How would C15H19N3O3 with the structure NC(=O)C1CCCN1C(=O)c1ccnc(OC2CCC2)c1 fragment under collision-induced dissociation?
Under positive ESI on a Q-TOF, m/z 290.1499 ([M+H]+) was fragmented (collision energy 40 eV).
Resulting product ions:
MZ = { 94.029, 122.024, 191.082 };
RelativeIntensity = { 19, 100, 14 };
assignment = ["C5H4NO+", "C6H4NO2+", "C10H11N2O2+"]
Collision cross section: 170.3
